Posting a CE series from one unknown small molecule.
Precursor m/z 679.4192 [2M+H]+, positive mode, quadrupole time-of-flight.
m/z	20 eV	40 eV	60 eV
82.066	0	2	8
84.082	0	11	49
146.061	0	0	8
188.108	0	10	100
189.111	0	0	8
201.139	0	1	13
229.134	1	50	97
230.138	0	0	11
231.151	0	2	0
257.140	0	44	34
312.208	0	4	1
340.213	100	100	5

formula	C19H25N5O
smiles	C1CNCCC1n1nnc(C(=O)N2CC(C)Cc3ccccc32)c1C
